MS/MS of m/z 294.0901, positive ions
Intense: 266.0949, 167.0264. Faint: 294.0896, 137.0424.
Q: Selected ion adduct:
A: [M+H-NH3]+
Q: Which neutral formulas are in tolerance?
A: C11H20F2N4S2 (-1.2 ppm), C15H19ClN2O3 (+3.1 ppm), C10H17ClF2N6O (-8.6 ppm), C12H19FO8 (+9.6 ppm), C14H16F2N4S (+9.7 ppm); 49 CHNOPSFCl formulas within 10 ppm
Q: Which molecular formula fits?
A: C15H19ClN2O3
Q: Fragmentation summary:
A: 266.0949 C14H17ClNO2+; 167.0264 C9H8ClO+
Q: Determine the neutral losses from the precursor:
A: CO (carbon monoxide) to 266.0949
Q: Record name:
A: (2R,3S)-4-(2-chloro-4,5-dimethylbenzoyl)-2-methylmorpholine-3-carboxamide
Q: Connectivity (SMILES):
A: Cc1cc(Cl)c(C(=O)N2CCOC(C)C2C(N)=O)cc1C
Q: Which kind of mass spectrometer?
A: Bruker timsTOF Pro 2
Q: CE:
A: 20 eV
Q: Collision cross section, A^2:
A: 161.5
